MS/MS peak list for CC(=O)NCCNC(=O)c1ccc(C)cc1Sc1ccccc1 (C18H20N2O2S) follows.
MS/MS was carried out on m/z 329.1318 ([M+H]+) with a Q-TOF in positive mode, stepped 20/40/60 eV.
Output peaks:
+++ [over 30%]:
227.054 [C14H11OS+], 184.035 [C12H8S+]
++ [5 to 30%]:
212.030 [C13H8OS+]
+ [up to 5%]:
197.043 [C13H9S+], 329.130 [C18H21N2O2S+]
